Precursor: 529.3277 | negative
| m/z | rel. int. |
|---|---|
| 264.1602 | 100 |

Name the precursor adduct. [2M-H]-
Chemical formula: C15H23NO3
In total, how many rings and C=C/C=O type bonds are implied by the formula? 5
MS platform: Bruker timsTOF Pro 2
Collision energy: 20 eV
CCS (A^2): 286.1
